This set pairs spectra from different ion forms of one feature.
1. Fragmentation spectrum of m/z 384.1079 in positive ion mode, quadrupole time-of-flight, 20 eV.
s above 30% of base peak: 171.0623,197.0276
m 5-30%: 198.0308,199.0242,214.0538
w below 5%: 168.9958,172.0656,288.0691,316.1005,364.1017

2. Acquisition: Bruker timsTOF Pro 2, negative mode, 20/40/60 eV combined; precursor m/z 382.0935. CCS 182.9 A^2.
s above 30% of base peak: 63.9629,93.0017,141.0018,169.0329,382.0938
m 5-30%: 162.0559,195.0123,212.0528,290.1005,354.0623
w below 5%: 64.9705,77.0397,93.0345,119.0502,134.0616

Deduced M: 383.1006 from 384.1079 as [M+H]+, 383.1008 from 382.0935 as [M-H]-.
{"formula": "C18H19F2NO4S", "fragments": "from the [M-H]- precursor, 212.0528 C10H8F2NO2-, 169.0329 C8H9O2S-, 141.0018 C6H5O2S-, 93.0017 C2H5O2S-, 63.9629 O2S-", "smiles": "CCS(=O)(=O)c1ccccc1C(=O)NC(C)c1cccc(OC(F)F)c1"}
